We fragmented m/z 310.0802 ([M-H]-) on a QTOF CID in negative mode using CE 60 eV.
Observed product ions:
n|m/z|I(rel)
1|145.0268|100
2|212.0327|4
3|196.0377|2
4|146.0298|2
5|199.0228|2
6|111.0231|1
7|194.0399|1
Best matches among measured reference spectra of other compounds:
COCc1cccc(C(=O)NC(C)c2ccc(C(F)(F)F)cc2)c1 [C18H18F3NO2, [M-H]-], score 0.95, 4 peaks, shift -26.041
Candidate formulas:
C11H19ClFN3O2S (+1.4 ppm), C14H12F3N3O2 (-2.2 ppm), C11H21NO5S2 (+4.4 ppm), C10H16F2N3O4P (+9.1 ppm); 51 CHNOPSFCl formulas within 10 ppm
Suggest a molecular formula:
C14H12F3N3O2
Proposed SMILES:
N#CCCN1C(=O)CC(c2ccc(C(F)(F)F)cc2)NC1=O
State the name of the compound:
3-{2,6-dioxo-4-[4-(trifluoromethyl)phenyl]-1,3-diazinan-1-yl}propanenitrile
